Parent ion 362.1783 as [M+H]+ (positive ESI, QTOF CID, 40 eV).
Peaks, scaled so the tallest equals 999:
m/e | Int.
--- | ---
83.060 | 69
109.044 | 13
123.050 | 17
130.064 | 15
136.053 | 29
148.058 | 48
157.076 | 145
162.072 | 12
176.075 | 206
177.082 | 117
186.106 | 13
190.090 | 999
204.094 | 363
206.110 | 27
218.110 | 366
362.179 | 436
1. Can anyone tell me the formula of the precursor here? C21H21FN5+
2. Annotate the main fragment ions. 218.110 C12H13FN3+, 204.094 C11H11FN3+, 190.090 C11H11FN2+, 177.082 C10H10FN2+, 176.075 C10H9FN2+, 157.076 C10H9N2+, 83.060 C4H7N2+
3. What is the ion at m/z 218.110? C12H13FN3+
4. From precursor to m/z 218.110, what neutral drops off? C9H8N2
5. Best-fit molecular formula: C21H20FN5
6. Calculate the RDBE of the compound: 14
7. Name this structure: {[3-fluoro-4-(2-methyl-1H-imidazol-1-yl)phenyl]methyl}[(3-phenyl-1H-pyrazol-4-yl)methyl]amine
8. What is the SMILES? Cc1nccn1-c1ccc(CNCc2c[nH]nc2-c2ccccc2)cc1F
